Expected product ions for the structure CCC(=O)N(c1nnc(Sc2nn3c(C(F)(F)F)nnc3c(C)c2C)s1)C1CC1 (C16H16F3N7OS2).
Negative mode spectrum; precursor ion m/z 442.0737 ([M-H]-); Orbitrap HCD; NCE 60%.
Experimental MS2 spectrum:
214.0472: 15;
213.0395: 100;
186.0290: 8;
174.0283: 25;
172.0007: 21;
160.0126: 25;
145.0517: 51;
129.0128: 6;
118.0410: 8;
89.9474: 8;
66.0094: 7;
57.9752: 50
